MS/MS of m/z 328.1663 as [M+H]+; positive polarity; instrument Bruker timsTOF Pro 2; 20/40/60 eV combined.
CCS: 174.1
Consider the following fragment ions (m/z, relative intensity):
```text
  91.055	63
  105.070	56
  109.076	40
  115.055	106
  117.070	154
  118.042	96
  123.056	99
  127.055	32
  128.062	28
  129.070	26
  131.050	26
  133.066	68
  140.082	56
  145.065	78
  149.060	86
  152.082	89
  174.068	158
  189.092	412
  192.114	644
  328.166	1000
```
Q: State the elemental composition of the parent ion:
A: C18H22N3O3+
Q: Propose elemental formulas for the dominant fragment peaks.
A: 192.114 C10H14N3O+; 189.092 C12H13O2+; 174.068 C9H8N3O+
Q: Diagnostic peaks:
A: 91.055 = benzyl/tropylium
Q: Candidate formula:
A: C18H21N3O3
Q: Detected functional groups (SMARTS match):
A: methoxy; aniline nitrogen; benzene ring; pyrrolidine; pyrimidine
Q: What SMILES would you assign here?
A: c1cc2c(cc1C1CCCN1c1nc(C)cc(OC)n1)OCCO2
